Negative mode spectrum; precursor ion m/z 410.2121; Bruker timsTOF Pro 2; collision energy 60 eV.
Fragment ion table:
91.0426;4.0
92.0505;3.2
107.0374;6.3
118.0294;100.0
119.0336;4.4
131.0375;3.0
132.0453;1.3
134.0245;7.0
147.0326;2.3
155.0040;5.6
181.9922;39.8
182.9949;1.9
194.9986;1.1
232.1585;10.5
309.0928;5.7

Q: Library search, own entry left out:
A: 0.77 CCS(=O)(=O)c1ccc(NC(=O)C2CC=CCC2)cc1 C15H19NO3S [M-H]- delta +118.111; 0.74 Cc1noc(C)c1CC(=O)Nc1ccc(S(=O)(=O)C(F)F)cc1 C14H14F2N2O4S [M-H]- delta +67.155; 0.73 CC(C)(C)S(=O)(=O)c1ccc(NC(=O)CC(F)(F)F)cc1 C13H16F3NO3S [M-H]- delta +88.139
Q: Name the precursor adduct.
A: [M-H]-
Q: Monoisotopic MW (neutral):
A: 411.2192
Q: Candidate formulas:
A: C20H33N3O4S (+0.5 ppm), C23H29F4NO (+2.1 ppm), C13H27F6N7O (+3.0 ppm), C20H33F4NOS (-6.1 ppm), C18H32F3N3O2S (+6.4 ppm); 70 CHNOPSFCl formulas within 10 ppm
Q: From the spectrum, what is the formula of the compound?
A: C20H33N3O4S
Q: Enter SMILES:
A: CCCN(CCC)CC(=O)Nc1ccc(S(=O)(=O)N2CC(C)OC(C)C2)cc1
